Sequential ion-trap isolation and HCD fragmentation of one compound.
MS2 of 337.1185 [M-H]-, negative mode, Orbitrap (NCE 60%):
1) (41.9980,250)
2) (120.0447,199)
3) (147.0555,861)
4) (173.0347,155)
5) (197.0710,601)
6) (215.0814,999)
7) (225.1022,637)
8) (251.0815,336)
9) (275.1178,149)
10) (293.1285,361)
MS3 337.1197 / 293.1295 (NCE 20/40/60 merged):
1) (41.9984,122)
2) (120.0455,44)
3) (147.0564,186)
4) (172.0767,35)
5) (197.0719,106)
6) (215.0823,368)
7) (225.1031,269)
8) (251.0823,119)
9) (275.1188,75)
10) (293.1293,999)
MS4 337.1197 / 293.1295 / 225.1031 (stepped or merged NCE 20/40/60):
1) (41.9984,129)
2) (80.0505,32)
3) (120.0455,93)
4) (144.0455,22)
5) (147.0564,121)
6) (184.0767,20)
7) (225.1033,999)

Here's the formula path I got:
C19H17N2O4-, minus CO2 gives C18H17N2O2-, minus C4H4O gives C14H13N2O-
Q: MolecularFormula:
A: C19H18N2O4
Q: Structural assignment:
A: Cc1ccc(NC(=O)c2ccccc2C(=O)O)cc1NC(=O)C1CC1
